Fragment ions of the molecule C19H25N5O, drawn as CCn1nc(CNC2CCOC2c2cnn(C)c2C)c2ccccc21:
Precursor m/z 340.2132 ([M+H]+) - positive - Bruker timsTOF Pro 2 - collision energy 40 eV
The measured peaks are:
(159.0921, 100) C10H11N2+; (131.0608, 68) C8H7N2+; (109.0766, 10) C6H9N2+; (137.0714, 3) C7H9N2O+; (267.1604, 3); (104.0500, 3) C7H6N+
CCS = 179.5
